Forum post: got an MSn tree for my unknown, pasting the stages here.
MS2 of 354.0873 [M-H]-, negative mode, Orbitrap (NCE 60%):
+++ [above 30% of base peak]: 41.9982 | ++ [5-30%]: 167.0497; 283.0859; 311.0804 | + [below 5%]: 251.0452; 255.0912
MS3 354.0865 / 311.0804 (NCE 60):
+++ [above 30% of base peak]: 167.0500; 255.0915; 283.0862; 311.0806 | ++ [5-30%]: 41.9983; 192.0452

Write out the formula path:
C21H12N3O3-, minus CHNO gives C20H11N2O2-
{"formula": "C21H13N3O3", "class": "Diazanaphthalenes / Benzodiazines", "smiles": "O=C1Nc2ccccc2-c2nc3ccccc3c(=O)n2-c2c(O)cccc21"}
